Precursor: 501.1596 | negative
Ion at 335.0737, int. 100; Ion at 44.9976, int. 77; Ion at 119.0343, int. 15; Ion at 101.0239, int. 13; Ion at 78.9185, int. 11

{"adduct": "[M+HCOO]-", "neutral_mass": "456.1607", "formula": "C25H28O6S", "groups": "alcohol; methoxy; benzene ring; thiophene", "smiles": "c1cc(C)c(Cc2ccc(-c3ccccc3)s2)cc1C1(OC)OC(CO)C(O)C(O)C1O", "instrument": "Orbitrap ID-X", "collision_energy": "NCE 15"}
